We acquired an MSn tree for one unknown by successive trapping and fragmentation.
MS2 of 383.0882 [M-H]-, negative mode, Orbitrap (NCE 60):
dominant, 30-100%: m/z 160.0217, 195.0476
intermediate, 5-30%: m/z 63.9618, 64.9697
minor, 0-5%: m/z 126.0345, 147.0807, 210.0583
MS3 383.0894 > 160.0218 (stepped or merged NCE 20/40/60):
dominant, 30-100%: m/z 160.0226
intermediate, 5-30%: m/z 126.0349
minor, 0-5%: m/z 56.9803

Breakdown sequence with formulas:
C20H19N2O2S2- -(C11H13NO2S)-> C9H6NS-
1. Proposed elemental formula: C20H20N2O2S2
2. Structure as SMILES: c1(S(=O)(=O)NCc2cccnc2-c2cccs2)ccc2c(c1)CCCC2
